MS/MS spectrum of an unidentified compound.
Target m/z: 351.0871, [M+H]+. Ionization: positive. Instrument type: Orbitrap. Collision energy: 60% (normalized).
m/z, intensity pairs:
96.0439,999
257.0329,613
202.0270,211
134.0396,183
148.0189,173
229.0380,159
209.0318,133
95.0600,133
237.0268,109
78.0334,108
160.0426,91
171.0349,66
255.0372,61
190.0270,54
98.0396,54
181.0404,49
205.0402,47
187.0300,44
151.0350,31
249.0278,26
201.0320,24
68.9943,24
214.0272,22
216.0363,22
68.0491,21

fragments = 257.0329 C11H5F4N2O+; 237.0268 C11H4F3N2O+; 229.0380 C10H5F4N2+; 209.0318 C10H4F3N2+; 187.0300 C10H4FN2O+; 95.0600 C5H7N2+; 78.0334 C5H4N+
formula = C16H10F4N4O
rdbe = 12
smiles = O=C(Nc1ccncc1)c1cnn(-c2ccccc2F)c1C(F)(F)F
